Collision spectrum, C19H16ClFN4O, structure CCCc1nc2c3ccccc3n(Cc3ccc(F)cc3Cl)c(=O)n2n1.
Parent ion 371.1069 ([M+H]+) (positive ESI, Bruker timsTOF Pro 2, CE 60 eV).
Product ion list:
107.0302 0.107 "C7H4F+" / 108.0376 0.058 "C7H5F+" / 116.9910 0.029 / 143.0063 1.000 "C7H5ClF+"
